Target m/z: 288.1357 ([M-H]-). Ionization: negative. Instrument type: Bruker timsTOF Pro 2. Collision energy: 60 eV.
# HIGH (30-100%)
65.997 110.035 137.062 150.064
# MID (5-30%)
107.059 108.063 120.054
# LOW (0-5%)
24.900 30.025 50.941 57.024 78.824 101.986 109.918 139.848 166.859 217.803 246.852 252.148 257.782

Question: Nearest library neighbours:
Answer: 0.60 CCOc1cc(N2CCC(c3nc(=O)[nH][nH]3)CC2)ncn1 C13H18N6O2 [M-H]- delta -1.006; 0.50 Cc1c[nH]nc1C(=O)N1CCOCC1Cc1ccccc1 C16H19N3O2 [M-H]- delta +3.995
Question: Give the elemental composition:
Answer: C15H19N3O3
Question: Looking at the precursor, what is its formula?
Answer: C15H18N3O3-
Question: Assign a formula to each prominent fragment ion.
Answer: 137.062 C8H9O2-; 110.035 C4H4N3O-; 65.997 C3NO-
Question: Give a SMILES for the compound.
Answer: O=C(NC1C2CCC(C2)C1C(=O)O)c1cnn(C2CC2)c1
